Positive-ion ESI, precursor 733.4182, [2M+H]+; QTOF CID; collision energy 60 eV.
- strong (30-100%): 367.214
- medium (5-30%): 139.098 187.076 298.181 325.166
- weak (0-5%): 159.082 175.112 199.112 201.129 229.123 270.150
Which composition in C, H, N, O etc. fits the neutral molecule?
C21H26N4O2
Which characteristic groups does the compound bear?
amide; benzene ring
Proposed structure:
CC(C)c1ccc2c(c1)C1(CCO2)CC1C(=O)N1CCn2cnnc2C1C
